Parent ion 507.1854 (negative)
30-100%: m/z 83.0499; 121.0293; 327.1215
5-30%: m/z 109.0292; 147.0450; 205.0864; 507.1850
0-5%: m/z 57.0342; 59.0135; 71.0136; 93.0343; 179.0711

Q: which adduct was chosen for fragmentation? [M-H]-. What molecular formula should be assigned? C25H32O11. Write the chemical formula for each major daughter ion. 327.1215 C19H19O5-, 205.0864 C12H13O3-, 121.0293 C7H5O2-, 109.0292 C6H5O2-, 83.0499 C5H7O-. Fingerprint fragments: 59.0135 = acetate or sugar cross-ring ion. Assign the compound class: Diarylheptanoids / Linear diarylheptanoids. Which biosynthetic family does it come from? Shikimates and Phenylpropanoids; Diarylheptanoids. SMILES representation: OC1C(OC(CCc2ccc(O)c(O)c2)CC(=O)CCc2ccc(O)c(O)c2)OC(CO)C(O)C1O. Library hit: Hirsutanonol5-O-glucoside. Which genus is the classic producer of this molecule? Alnus. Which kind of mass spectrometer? Orbitrap ID-X. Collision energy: merged NCE 20/30/60.
